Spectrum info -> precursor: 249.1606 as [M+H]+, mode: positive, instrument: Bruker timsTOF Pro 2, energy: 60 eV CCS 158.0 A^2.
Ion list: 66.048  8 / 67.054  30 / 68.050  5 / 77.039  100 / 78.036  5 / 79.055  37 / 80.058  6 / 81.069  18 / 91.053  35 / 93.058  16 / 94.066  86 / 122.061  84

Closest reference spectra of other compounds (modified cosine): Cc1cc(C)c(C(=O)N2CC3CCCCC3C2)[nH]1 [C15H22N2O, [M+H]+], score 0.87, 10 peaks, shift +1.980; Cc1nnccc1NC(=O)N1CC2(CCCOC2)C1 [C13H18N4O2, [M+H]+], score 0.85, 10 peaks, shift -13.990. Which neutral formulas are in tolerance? C11H21FN2O3 (-1.2 ppm), C12H25O3P (-3.3 ppm), C14H20N2O2 (+3.4 ppm), C13H25ClO2 (-4.0 ppm), C9H21ClN6 (+6.9 ppm); 7 CHNOPSFCl formulas within 10 ppm. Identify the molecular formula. C14H20N2O2. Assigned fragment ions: 122.061 C7H8NO+; 94.066 C6H8N+; 93.058 C6H7N+; 91.053 C7H7+; 81.069 C6H9+; 79.055 C6H7+; 77.039 C6H5+; 67.054 C5H7+. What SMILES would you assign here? Cc1cc(C)c(C(=O)N2CCC3(CCOC3)C2)[nH]1. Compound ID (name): 7-(3,5-dimethyl-1H-pyrrole-2-carbonyl)-2-oxa-7-azaspiro[4.4]nonane.
